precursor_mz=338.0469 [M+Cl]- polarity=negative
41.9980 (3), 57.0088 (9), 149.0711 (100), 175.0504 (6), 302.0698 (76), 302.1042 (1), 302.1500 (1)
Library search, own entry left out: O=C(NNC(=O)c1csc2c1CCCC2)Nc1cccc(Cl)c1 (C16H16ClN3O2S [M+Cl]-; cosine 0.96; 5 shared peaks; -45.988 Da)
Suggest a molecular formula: C15H14ClN3O2
Major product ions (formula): 302.0698 C15H13ClN3O2-, 57.0088 CHN2O-, 41.9980 CNO-
Canonical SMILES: Cc1ccccc1C(=O)NNC(=O)Nc1ccc(Cl)cc1
MS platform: Orbitrap ID-X
Which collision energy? stepped or merged NCE 15/20/60
